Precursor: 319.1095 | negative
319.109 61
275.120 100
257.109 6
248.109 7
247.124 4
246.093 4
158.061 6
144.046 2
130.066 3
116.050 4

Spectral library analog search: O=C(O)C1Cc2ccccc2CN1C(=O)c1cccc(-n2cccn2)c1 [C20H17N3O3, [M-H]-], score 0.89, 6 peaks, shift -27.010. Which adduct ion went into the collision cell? [M-H]-. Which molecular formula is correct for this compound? C19H16N2O3. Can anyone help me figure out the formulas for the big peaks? 275.120 C18H15N2O-, 248.109 C17H14NO-, 158.061 C10H8NO-. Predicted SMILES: N#CCc1cccc(C(=O)N2Cc3ccccc3CC2C(=O)O)c1. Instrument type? Bruker timsTOF Pro 2. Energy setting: 20 eV. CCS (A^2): 179.5.
